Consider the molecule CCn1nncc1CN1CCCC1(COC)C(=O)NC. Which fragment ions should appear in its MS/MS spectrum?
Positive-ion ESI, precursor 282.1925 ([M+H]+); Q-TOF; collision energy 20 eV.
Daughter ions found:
{{185.129, 999}, {114.092, 784}, {282.193, 588}, {153.103, 230}, {254.187, 226}, {223.154, 178}, {195.150, 147}, {167.119, 140}, {191.119, 113}, {110.072, 108}, {151.124, 103}, {163.124, 70}}
Collision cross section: 165.3
